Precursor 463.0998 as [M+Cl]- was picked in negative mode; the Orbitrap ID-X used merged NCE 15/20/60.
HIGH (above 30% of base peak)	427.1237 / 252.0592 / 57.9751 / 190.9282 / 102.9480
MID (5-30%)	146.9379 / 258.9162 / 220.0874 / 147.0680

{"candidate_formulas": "C14H24F4O10 (-0.4 ppm), C24H20N4O2S (-0.7 ppm), C19H21ClN8S (+1.3 ppm), C11H24F3N4O8P (+4.7 ppm); 122 CHNOPSFCl formulas within 5 ppm", "formula": "C24H20N4O2S", "rdbe": "17", "smiles": "CC(=O)Nc1ccc(C(=O)CSc2nnc(-c3ccccc3)n2-c2ccccc2)cc1"}
